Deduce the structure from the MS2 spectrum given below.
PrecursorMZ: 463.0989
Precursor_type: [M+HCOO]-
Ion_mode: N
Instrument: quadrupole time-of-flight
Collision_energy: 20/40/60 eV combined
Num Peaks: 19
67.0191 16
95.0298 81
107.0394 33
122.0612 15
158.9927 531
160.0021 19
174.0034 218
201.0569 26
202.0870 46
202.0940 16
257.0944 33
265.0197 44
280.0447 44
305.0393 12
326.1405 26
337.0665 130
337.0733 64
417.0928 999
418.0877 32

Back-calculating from [M+HCOO]-, 463.0989 - 44.9982 yields a neutral mass of 418.1007 Da.
Elemental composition C20H19FN2O5S (+2.0 ppm, RDBE 12), picked from 256 formulas within 10 ppm.
Major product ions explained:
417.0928 C20H18FN2O5S-, loss of formic acid from the adduct (CH2O2)
337.0665 C15H14FN2O4S-, loss of C6H6O3
174.0034 C6H5FNO2S-, loss of C15H15NO5
158.9927 C6H4FO2S-, loss of C15H16N2O5
95.0298 C6H4F-, loss of C15H16N2O7S
Substructure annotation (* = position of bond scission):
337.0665 *NC(=O)CN(c1ccccc1OC)S(=O)(=O)c1ccc(F)cc1
174.0034 *N(*)S(=O)(=O)c1ccc(F)cc1
158.9927 *S(=O)(=O)c1ccc(F)cc1
95.0298 *c1ccc(F)cc1
Assigned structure COc1ccccc1N(CC(=O)NCc1ccco1)S(=O)(=O)c1ccc(F)cc1; molecular formula C20H19FN2O5S.
